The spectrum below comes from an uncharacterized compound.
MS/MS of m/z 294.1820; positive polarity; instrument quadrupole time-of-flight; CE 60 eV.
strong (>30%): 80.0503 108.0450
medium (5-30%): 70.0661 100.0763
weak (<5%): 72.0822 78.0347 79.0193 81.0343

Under [M+H]+, neutral M equals 294.1820 - 1.0073 = 293.1747 Da.
14 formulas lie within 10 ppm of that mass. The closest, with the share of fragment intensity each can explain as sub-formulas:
C12H24FN3O4 -1.2 ppm, 100%
C15H23N3O3 +2.7 ppm, 100%
C8H20FN9O2 +7.9 ppm, 100%
Fragment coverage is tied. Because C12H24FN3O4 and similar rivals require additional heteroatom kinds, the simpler C15H23N3O3 is chosen (+2.7 ppm; RDBE 6).
Fragment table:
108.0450 C6H6NO+, loss of C9H18N2O2
100.0763 C5H10NO+, loss of C10H14N2O2; methylene-morpholinium
80.0503 C5H6N+, loss of C10H18N2O3
70.0661 C4H8N+, loss of C11H16N2O3
Identified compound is 4-methyl-N-{[6-(propan-2-yloxy)pyridin-3-yl]methyl}morpholine-2-carboxamide; C15H23N3O3; CC(C)Oc1ccc(CNC(=O)C2CN(C)CCO2)cn1
